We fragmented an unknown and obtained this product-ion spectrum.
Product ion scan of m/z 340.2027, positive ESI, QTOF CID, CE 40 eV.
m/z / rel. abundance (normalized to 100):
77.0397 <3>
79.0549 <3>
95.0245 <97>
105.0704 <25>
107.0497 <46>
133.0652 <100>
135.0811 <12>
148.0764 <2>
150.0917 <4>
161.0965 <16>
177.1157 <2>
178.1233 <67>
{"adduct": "[M+H]+", "neutral_mass": "339.1947", "formula": "C20H25N3O2", "groups": "amide, benzene ring, pyrazole", "name": "1-cyclopentyl-N-[(1R,2S)-2-(4-ethoxyphenyl)cyclopropyl]-1H-pyrazole-5-carboxamide", "smiles": "CCOc1ccc(C2CC2NC(=O)c2ccnn2C2CCCC2)cc1"}
